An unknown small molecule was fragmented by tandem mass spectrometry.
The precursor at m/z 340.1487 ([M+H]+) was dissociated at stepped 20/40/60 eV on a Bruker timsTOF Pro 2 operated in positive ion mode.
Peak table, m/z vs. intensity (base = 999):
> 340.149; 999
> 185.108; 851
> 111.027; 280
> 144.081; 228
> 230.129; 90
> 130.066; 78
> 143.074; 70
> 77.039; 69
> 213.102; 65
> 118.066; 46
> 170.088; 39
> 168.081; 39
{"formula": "C19H21N3OS", "smiles": "Cc1nn(-c2ccccc2)c(C)c1CC(=O)NCCc1cccs1"}
